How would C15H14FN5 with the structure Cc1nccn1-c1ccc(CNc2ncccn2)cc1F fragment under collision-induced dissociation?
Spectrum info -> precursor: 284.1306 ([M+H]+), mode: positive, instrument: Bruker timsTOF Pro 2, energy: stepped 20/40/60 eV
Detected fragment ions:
strong (>30%): 148.0561 190.0906 284.1318
medium (5-30%): 81.0453 122.0529
weak (<5%): 101.0390 107.0299 108.0375 109.0451 128.0499 175.0672 189.0828
CCS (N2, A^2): 170.0
